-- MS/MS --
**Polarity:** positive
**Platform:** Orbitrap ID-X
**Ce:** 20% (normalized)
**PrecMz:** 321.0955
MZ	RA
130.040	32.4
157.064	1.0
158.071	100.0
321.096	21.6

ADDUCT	[M+H]+
CANDIDATE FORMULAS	C11H16F4O6 (-0.2 ppm), C9H13FN6O6 (+0.5 ppm), C15H11F3N4O (-0.9 ppm), C9H19ClF2N4O2S (-1.0 ppm), C10H9FN10O2 (-3.7 ppm); 39 CHNOPSFCl formulas within 5 ppm
FORMULA	C15H11F3N4O
SMILES	N#Cc1ncccc1N1CC(Oc2ccnc(C(F)(F)F)c2)C1
